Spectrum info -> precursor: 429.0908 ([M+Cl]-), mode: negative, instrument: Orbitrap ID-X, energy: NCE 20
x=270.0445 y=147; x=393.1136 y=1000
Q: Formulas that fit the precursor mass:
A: C18H20ClFN4O3 (+1.5 ppm), C10H18F4N6O6 (-2.5 ppm), C16H16F6N4O (-3.6 ppm); 84 CHNOPSFCl formulas within 5 ppm
Q: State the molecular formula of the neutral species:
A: C18H20ClFN4O3
Q: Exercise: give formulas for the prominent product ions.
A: 393.1136 C18H19ClFN4O3-
Q: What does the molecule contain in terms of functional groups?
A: lactam, urea, benzene ring, aryl fluoride, aryl chloride
Q: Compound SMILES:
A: O=C(NC1CC(=O)N(C2CC2)C1)NC1CCN(c2ccc(F)c(Cl)c2)C1=O
